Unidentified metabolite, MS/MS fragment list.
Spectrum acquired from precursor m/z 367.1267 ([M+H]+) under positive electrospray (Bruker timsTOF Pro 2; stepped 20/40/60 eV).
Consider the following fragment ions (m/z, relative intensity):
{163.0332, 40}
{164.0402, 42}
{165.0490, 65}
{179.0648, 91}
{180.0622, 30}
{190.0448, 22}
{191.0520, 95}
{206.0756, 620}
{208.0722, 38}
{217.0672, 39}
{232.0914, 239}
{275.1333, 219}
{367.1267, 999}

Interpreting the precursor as [M+H]+ gives M = 367.1267 - 1.0073, i.e. 366.1194 Da.
Taking C16H22N4O2S2 from the 116 candidates at 10 ppm (+2.7 ppm error, RDBE 8).
Annotated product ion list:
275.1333 C14H19N4S+, loss of C2H4O2S
232.0914 C12H14N3S+, loss of C4H9NO2S
206.0756 C10H12N3S+, loss of C6H11NO2S
165.0490 C8H9N2S+, loss of C8H14N2O2S
164.0402 C8H8N2S+, loss of C8H15N2O2S
163.0332 C8H7N2S+, loss of C8H16N2O2S
With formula C16H22N4O2S2, the structure that explains the spectrum is CCc1cc2c(N3CCN(C4CCS(=O)(=O)C4)CC3)ncnc2s1.
